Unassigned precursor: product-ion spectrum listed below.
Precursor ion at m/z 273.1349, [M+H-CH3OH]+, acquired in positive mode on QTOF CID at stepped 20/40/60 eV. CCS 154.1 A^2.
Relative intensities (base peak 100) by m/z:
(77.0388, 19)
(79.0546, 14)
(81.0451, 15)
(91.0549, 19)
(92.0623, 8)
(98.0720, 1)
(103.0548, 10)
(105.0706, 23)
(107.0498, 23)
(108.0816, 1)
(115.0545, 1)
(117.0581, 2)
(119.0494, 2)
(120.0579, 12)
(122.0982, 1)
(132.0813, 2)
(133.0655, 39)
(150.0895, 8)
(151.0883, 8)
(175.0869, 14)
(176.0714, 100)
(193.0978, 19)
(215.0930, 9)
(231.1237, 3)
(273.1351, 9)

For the [M+H-CH3OH]+ case the neutral comes to 273.1349 + 31.0189 = 304.1538 Da.
Formula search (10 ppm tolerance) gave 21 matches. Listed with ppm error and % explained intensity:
C15H20N4O3 +1.0 ppm, 100%
C15H28O2S2 +2.5 ppm, 65%
C12H21FN4O4 -2.8 ppm, 64%
C10H21ClN8O +3.8 ppm, 93%
C9H21N8O2P +4.4 ppm, 100%
Coverage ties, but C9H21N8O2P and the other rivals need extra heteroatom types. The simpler C15H20N4O3 is right (+1.0 ppm; RDBE 8).
Peak-by-peak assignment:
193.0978 C10H13N2O2+, loss of C4H4N2
176.0714 C10H10NO2+, loss of C4H7N3
133.0655 C9H9O+, loss of C5H8N4O
107.0498 C7H7O+, loss of C7H10N4O
105.0706 C8H9+, loss of C6H8N4O2
91.0549 C7H7+, loss of C7H10N4O2
77.0388 C6H5+, loss of C8H12N4O2
Substructures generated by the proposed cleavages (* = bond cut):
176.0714 *Cc1ccc(C2CCCN2C(*)=O)o1
The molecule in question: 2-[5-(methoxymethyl)furan-2-yl]-N-[(1H-pyrazol-3-yl)methyl]pyrrolidine-1-carboxamide (C15H20N4O3), SMILES C1CCC(c2ccc(COC)o2)N1C(=O)NCc1cc[nH]n1.
